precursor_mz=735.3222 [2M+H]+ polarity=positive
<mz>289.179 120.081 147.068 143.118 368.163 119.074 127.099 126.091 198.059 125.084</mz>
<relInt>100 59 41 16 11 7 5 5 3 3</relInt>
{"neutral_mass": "367.1566", "formula": "C17H25N3O4S", "name": "N-(1-acetylpiperidin-4-yl)-2-[N-(2-methylphenyl)methanesulfonamido]acetamide", "smiles": "c1cccc(C)c1N(CC(=O)NC1CCN(C(C)=O)CC1)S(C)(=O)=O", "instrument": "Bruker timsTOF Pro 2", "collision_energy": "60 eV", "ccs": "258.8"}
